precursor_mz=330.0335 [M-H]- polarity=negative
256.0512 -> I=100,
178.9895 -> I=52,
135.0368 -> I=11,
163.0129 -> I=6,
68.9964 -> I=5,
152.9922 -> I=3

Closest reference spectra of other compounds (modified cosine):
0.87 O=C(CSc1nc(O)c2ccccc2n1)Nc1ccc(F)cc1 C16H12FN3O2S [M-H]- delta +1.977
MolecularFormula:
C13H9F4N3OS
Compound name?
N-(3-fluorophenyl)-2-{[4-(trifluoromethyl)pyrimidin-2-yl]sulfanyl}acetamide
Enter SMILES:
O=C(CSc1nccc(C(F)(F)F)n1)Nc1cccc(F)c1
Which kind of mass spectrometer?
Bruker timsTOF Pro 2
CE:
40 eV
Collision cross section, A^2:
171.8
